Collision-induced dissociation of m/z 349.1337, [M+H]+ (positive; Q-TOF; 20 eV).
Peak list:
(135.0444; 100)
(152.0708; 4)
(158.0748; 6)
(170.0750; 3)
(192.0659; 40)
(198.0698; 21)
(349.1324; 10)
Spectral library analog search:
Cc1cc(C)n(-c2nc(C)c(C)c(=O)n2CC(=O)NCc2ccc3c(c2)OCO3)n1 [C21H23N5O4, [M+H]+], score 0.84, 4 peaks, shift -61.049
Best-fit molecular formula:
C16H20N4O3S
Precursor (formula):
C16H21N4O3S+
Which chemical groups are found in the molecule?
amide; imide; methoxy; thioether; benzene ring
Write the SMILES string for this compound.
COc1ccc(C(=O)NC(=O)CSc2n[nH]c(C(C)(C)C)n2)cc1
Identified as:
N-{2-[(5-tert-butyl-1H-1,2,4-triazol-3-yl)sulfanyl]acetyl}-4-methoxybenzamide
